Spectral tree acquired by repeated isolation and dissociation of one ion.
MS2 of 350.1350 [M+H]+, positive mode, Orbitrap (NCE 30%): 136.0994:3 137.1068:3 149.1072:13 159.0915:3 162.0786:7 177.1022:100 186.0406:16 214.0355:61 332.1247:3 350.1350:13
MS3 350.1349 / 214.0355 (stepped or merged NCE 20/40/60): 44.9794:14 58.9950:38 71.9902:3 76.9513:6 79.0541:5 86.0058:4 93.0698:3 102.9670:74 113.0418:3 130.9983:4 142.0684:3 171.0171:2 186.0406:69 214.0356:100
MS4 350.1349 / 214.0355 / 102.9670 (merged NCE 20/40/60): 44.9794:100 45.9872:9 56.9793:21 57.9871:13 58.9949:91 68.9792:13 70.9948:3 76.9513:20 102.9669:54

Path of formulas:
C17H24N3OS2+, minus C8H12N2 gives C9H12NOS2+
Question: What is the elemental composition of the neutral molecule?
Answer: C17H23N3OS2
Question: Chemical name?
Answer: 2-[(4-tert-butyl-1,3-thiazol-2-yl)sulfanyl]-N-[4-(dimethylamino)phenyl]acetamide
Question: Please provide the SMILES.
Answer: CN(C)c1ccc(NC(=O)CSc2nc(C(C)(C)C)cs2)cc1
